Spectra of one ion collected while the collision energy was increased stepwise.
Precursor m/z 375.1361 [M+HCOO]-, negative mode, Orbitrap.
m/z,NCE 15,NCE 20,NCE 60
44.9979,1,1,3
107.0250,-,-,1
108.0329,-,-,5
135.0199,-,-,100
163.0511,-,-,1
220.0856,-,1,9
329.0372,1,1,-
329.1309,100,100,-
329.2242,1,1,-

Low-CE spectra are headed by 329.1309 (C18H18FN2O3-); high-CE spectra are headed by 135.0199 (C6H3N2O2-).
FORMULA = C18H19FN2O3
SMILES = O=C(Nc1ccc(=O)n(Cc2cccc(F)c2)c1)C1CCCOC1
